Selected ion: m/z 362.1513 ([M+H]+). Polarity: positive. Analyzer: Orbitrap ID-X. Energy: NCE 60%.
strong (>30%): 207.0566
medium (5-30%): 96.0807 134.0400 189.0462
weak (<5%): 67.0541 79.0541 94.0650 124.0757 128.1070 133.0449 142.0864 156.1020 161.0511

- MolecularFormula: C18H20FN3O4
- Structural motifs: carboxylic acid, amide, methoxy, benzene ring, piperidine, pyrazole, aryl fluoride
- Candidate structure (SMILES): COCC1(C(=O)O)CCN(C(=O)c2cc(-c3ccc(F)cc3)n[nH]2)CC1
